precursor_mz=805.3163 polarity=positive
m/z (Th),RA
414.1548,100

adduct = [2M+Na]+
formula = C21H21N5O3
fragments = 414.1548 C21H21N5NaO3+
instrument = Bruker timsTOF Pro 2
collision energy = 40 eV
ccs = 266.1
